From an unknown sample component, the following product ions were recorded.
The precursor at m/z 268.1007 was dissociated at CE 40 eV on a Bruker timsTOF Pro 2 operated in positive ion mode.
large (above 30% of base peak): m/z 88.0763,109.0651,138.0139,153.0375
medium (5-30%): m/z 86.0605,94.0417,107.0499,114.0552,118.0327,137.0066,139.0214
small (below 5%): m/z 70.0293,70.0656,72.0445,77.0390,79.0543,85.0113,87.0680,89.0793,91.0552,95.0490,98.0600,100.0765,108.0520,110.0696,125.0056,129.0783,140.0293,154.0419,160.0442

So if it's [M+H]+, the molecule itself is 268.1007 - 1.0073 = 267.0934 Da.
With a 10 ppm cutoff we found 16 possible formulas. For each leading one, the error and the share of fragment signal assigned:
C13H17NO3S +1.9 ppm, 97%
C8H12F3N5O2 -3.3 ppm, 62%
C8H18ClN5OS +5.1 ppm, 66%
C9H16F2N3O2P -5.2 ppm, 60%
C7H18N5O2PS +5.8 ppm, 97%
Tie-break: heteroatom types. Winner C13H17NO3S (+1.9 ppm, RDBE 6); runner-up C7H18N5O2PS needs more element kinds.
Which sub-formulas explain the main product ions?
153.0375 C8H9OS+, loss of C5H9NO2
139.0214 C7H7OS+, loss of C6H11NO2
138.0139 C7H6OS+, loss of C6H12NO2
118.0327 C4H8NOS+, loss of C9H10O2
109.0651 C7H9O+, loss of C6H9NO2S
107.0499 C7H7O+, loss of C6H11NO2S
88.0763 C4H10NO+, loss of C9H8O2S
Product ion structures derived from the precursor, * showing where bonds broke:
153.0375 *CSc1ccc(OC)cc1
139.0214 *Sc1ccc(OC)cc1
138.0139 *Sc1ccc(OC)cc1
109.0651 *c1ccc(OC)cc1
Best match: COc1ccc(SCC(=O)N2CCOCC2)cc1 [C13H17NO3S]
